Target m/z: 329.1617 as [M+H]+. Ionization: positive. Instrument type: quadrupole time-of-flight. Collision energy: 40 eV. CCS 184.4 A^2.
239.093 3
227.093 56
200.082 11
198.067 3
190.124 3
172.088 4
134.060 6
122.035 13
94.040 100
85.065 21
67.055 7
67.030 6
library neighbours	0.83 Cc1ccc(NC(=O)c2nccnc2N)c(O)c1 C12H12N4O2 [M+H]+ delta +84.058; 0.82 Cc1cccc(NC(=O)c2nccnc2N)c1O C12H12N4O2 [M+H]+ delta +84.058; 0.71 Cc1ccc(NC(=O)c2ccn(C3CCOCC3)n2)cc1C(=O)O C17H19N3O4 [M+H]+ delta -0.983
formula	C17H20N4O3
fragments	227.093 C12H11N4O+; 200.082 C11H10N3O+; 122.035 C5H4N3O+; 94.040 C4H4N3+; 85.065 C5H9O+
smiles	c1(C)ccc(NC(=O)c2nccnc2N)c(OCC2CCCO2)c1
